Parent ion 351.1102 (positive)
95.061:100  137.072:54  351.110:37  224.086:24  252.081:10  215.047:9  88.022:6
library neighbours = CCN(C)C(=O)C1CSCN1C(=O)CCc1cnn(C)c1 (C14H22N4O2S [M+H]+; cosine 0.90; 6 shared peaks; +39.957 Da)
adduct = [M+H]+
neutral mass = 350.1024
candidate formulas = C13H17F3N4O2S (+1.4 ppm), C15H24ClO5P (-5.9 ppm), C11H21ClF2N2O6 (-7.7 ppm), C19H15FN4S (+7.9 ppm); 107 CHNOPSFCl formulas within 10 ppm
formula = C13H17F3N4O2S
groups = amide; thioether; pyrazole; trifluoromethyl
smiles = Cn1cc(CCC(=O)N2CSCC2C(=O)NCC(F)(F)F)cn1
instrument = Bruker timsTOF Pro 2
collision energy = stepped 20/40/60 eV
ccs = 171.8
